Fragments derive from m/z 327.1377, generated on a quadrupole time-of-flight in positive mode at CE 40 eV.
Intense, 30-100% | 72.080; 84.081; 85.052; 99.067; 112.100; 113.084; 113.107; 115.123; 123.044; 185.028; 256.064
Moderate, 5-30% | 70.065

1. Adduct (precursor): [M+H]+
2. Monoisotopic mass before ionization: 326.1300
3. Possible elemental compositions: C15H22N2O4S (+1.2 ppm), C14H24ClFO5 (+2.4 ppm), C16H18N6S (-2.9 ppm), C10H17F3N6O3 (-3.1 ppm), C15H23ClN4S (-8.5 ppm); 53 CHNOPSFCl formulas within 10 ppm
4. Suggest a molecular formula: C15H22N2O4S
5. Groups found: amide, sulfone, tertiary amine, benzene ring, piperazine
6. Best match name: 1-(2,4-dimethylpiperazin-1-yl)-2-(3-methanesulfonylphenoxy)ethan-1-one
7. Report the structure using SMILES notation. CC1CN(C)CCN1C(=O)COc1cccc(S(C)(=O)=O)c1
